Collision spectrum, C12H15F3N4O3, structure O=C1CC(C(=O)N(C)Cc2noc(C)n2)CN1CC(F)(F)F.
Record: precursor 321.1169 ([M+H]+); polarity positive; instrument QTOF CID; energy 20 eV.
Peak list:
 m/z (Th)        RA Annotation
   86.072        17   C3H8N3+
  112.038         4  C5H6NO2+
  128.082        84 C5H10N3O+
  166.048        24 C6H7F3NO+
  182.093         4 C8H12N3O2+
  194.044         4 C7H7F3NO2+
  210.088       100 C9H12N3O3+
  237.085        75 C9H12F3N2O2+
  262.080         5 C10H11F3N3O2+
  279.107        57 C10H14F3N4O2+
  321.118        91 C12H16F3N4O3+
Collision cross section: 158.9
